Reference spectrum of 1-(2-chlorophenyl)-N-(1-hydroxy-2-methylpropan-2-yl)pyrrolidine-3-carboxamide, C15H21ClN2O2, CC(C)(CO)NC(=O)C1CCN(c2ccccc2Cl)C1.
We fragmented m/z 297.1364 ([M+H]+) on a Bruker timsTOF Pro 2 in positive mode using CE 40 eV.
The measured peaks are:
{"ms2": {"208.0546": [8, "C11H11ClNO+"], "207.0693": [6, "C11H12ClN2+"], "190.0421": [3, "C11H9ClN+"], "180.0578": [100, "C10H11ClN+"], "178.0421": [12, "C10H9ClN+"], "172.0998": [4, "C11H12N2+"], "145.0888": [2, "C10H11N+"], "144.0809": [3, "C10H10N+"], "140.0267": [8, "C7H7ClN+"], "138.0110": [27, "C7H5ClN+"], "110.9999": [3, "C6H4Cl+"]}}
CCS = 170.3
